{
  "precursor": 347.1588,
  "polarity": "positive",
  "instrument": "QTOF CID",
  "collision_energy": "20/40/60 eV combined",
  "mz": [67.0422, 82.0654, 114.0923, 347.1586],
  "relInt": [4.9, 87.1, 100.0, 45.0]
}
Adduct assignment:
[M+H]+
Candidate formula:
C16H21F3N2O3
From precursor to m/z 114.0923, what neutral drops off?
C10H10F3NO2
Which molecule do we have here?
(2S,4S)-4-methoxy-1-methyl-N-{2-[2-(trifluoromethyl)phenoxy]ethyl}pyrrolidine-2-carboxamide
What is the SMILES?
C1(C(=O)NCCOc2ccccc2C(F)(F)F)CC(OC)CN1C
